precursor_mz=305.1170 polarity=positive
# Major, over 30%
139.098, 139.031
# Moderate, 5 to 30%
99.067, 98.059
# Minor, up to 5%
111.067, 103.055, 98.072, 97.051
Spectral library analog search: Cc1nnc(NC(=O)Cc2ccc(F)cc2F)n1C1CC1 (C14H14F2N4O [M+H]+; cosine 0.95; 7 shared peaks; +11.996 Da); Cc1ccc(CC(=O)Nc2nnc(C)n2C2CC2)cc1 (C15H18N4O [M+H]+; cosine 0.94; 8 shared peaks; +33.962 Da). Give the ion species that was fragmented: [M+H]+. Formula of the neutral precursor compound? C15H17ClN4O. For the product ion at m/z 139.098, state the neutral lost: C9H7ClO. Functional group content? amide, benzene ring, aryl chloride. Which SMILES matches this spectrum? c1(C)nnc(NC(=O)Cc2cccc(C)c2Cl)n1C1CC1. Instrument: Bruker timsTOF Pro 2. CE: 40 eV. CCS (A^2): 164.2.
